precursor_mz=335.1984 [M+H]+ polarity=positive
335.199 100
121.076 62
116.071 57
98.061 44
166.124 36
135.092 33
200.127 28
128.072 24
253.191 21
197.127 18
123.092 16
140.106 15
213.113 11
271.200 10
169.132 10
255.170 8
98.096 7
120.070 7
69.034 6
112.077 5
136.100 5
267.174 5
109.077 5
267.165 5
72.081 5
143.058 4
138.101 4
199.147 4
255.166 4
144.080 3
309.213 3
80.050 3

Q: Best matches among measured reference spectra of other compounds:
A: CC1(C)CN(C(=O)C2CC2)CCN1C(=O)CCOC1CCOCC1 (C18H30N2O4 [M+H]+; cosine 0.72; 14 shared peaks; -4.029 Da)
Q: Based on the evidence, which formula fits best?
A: C19H22N6
Q: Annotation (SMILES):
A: Cc1nc(Nc2ccccc2)cc(N2CCC(c3nccn3C)C2)n1
Q: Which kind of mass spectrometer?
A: Bruker timsTOF Pro 2
Q: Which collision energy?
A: stepped 20/40/60 eV
Q: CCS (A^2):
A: 183.0
